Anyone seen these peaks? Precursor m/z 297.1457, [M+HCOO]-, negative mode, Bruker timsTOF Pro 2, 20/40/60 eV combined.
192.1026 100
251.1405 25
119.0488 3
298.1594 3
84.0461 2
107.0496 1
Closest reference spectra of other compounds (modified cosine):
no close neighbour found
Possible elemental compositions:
C13H20N2O3 (+0.4 ppm), C8H21ClN6O (+3.8 ppm), C10H21FN2O4 (-4.1 ppm), C11H25O4P (-6.1 ppm), C12H25ClO3 (-6.8 ppm); 9 CHNOPSFCl formulas within 10 ppm
State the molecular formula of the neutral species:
C13H20N2O3
SMILES:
N1(C(=O)C2CC=CC2)CCCC(O)(CC(N)=O)C1
